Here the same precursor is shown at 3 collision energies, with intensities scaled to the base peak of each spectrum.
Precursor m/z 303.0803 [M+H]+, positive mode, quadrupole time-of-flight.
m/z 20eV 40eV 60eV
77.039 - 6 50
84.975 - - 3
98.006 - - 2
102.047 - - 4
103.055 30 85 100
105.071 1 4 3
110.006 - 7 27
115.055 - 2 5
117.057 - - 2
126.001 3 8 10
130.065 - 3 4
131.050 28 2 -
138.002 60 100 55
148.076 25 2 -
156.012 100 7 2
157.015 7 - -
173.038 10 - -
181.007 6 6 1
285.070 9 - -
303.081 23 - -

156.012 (C6H6NO2S+) is most intense at low collision energy but is overtaken by 103.055 (C8H7+) at high collision energy.
{"fragments": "156.012 C6H6NO2S+, 148.076 C9H10NO+, 138.002 C6H4NOS+, 131.050 C9H7O+, 110.006 C5H4NS+, 103.055 C8H7+, 77.039 C6H5+", "formula": "C15H14N2O3S", "smiles": "O=C(O)c1csc(CCNC(=O)C2Cc3ccccc32)n1"}
